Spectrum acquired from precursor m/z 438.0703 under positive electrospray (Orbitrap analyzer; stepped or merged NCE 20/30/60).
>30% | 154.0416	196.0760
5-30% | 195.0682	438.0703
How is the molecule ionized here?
[M+H]+
Which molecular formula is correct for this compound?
C19H20ClN3O3S2
What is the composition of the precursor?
C19H21ClN3O3S2+
Q: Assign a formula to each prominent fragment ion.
195.0682 C10H12ClN2+; 154.0416 C8H9ClN+
2D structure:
CCc1cc(-c2csc(S(=O)(=O)N3CCN(c4ccc(Cl)cc4)CC3)c2)on1
Common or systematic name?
1-(4-CHLOROPHENYL)-4-{[4-(3-ETHYL-1,2-OXAZOL-5-YL)THIOPHEN-2-YL]SULFONYL}PIPERAZINE
